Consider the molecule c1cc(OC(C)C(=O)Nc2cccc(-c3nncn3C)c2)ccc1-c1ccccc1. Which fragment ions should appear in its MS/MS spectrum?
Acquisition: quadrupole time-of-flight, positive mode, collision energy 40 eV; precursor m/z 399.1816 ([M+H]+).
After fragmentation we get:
large [30-100%]:
174.0910; 229.1090
medium [5-30%]:
187.1108; 201.1140
small [0-5%]:
158.0718; 186.1033; 201.0778; 399.1806
Collision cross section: 209.8
